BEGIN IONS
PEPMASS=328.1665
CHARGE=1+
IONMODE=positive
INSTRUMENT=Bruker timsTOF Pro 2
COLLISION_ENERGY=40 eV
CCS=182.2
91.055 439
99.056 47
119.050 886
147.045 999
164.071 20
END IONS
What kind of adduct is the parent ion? [M+H]+. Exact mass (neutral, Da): 327.1583. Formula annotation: C18H21N3O3. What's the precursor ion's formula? C18H22N3O3+. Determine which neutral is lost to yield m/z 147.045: C9H15N3O. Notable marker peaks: 91.055 = benzyl/tropylium. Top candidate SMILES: Cn1cc(OC2CCCC2NC(=O)c2ccc3c(c2)COC3)cn1.
